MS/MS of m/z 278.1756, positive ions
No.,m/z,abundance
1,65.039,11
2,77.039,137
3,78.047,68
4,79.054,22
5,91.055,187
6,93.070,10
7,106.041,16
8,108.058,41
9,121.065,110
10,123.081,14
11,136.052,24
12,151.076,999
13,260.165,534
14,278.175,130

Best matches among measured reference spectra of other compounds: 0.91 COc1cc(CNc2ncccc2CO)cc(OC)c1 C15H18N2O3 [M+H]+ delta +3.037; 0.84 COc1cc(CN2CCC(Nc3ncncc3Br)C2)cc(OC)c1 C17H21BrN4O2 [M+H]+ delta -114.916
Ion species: [M+H]+
So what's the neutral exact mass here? 277.1678
Candidate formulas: C16H23NO3 (+1.9 ppm), C13H24FNO4 (-2.2 ppm), C11H24ClN5O (+5.0 ppm), C10H24N5O2P (+5.6 ppm), C14H20FN5 (-7.0 ppm); 8 CHNOPSFCl formulas within 10 ppm
Provide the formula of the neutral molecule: C16H23NO3
Which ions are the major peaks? 260.165 C16H22NO2+, 151.076 C9H11O2+, 121.065 C8H9O+, 108.058 C7H8O+, 91.055 C7H7+, 78.047 C6H6+, 77.039 C6H5+
Which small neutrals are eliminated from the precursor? H2O (water) to 260.165
Candidate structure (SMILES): COc1cc(CN2CCC(O)(C3CC3)C2)cc(OC)c1
Which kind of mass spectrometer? Bruker timsTOF Pro 2
Collision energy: 20/40/60 eV combined
CCS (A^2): 170.7
